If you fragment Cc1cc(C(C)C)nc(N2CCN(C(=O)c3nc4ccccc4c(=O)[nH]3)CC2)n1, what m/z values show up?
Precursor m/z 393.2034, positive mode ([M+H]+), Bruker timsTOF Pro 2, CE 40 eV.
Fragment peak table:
strong (>30%): 178.1344 216.0775 247.1561
medium (5-30%): 145.0400 163.1108 204.1500 205.1456 221.1764 242.0923 375.1921 393.2044
weak (<5%): 147.0560 152.1189 162.1030 172.0510 212.0814 219.1599 224.0830 350.1626
CCS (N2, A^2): 193.0
